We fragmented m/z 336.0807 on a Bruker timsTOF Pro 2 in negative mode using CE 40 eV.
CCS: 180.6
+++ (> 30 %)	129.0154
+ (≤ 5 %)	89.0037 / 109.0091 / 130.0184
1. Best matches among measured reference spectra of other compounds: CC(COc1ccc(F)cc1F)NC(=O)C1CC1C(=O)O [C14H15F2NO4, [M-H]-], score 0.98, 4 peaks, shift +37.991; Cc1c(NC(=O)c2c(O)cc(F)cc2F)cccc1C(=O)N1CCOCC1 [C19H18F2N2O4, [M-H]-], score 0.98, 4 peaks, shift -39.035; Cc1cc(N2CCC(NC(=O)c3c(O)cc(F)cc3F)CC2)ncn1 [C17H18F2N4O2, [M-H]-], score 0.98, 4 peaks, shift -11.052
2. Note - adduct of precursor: [M-H]-
3. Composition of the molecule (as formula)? C15H13F2N3O4
4. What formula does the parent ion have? C15H12F2N3O4-
5. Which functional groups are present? carboxylic acid, amide, benzene ring, pyrrolidine, pyrazole, aryl fluoride
6. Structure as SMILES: O=C(O)c1cc(C(=O)N2CCC(Oc3cc(F)cc(F)c3)C2)n[nH]1
7. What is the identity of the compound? 3-[3-(3,5-difluorophenoxy)pyrrolidine-1-carbonyl]-1H-pyrazole-5-carboxylic acid
